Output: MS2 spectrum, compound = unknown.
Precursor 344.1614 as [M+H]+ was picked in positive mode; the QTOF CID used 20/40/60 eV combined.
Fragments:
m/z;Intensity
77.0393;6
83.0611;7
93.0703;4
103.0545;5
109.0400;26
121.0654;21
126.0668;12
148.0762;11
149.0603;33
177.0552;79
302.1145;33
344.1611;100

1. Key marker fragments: 77.0393 = phenyl
2. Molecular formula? C18H21N3O4
3. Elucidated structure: Cc1c(C(=O)NC(C(=O)O)c2ccc3c(c2)CCO3)cnn1C(C)C
4. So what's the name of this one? 2-(2,3-dihydro-1-benzofuran-5-yl)-2-{[5-methyl-1-(propan-2-yl)-1H-pyrazol-4-yl]formamido}acetic acid
